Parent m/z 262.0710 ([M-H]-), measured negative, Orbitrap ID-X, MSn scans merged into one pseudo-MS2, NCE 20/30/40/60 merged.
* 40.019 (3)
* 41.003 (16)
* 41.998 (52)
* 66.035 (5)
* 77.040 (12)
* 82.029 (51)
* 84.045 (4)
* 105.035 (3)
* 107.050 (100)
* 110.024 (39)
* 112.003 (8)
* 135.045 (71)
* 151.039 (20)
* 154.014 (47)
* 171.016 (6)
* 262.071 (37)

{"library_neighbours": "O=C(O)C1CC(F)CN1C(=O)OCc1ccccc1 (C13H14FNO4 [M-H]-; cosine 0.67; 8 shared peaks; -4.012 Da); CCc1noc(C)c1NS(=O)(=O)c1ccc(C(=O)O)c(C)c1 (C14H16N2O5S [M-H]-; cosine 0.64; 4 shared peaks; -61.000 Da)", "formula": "C13H13NO5", "precursor_ion": "C13H12NO5-", "fragments": "135.045 C8H7O2-, 107.050 C7H7O-, 41.998 CNO-", "smiles": "O=C(O)C1CCC(=O)N1C(=O)OCc1ccccc1"}
